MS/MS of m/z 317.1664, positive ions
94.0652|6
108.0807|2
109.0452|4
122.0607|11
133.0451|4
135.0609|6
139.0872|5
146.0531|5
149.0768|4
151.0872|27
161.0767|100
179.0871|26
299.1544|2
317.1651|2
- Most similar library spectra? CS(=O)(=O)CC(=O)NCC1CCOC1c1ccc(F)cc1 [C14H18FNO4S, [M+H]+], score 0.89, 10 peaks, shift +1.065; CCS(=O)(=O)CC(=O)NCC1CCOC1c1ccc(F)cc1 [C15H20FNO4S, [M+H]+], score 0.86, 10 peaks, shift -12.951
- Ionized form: [M+H]+
- Which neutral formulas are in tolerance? C11H21FN8S (-0.8 ppm), C18H21FN2O2 (+1.3 ppm), C12H27Cl2FN4 (-1.8 ppm), C13H27F2O4P (-7.5 ppm); 34 CHNOPSFCl formulas within 10 ppm
- From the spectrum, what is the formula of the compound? C18H21FN2O2
- Calculated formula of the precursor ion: C18H22FN2O2+
- Are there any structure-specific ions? 109.0452 = fluorobenzyl
- Structure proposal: N#CC1(C(=O)NCC2CCOC2c2ccc(F)cc2)CCCC1
- Instrument: Bruker timsTOF Pro 2
- Collision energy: 20 eV
- Collision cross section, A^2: 177.6
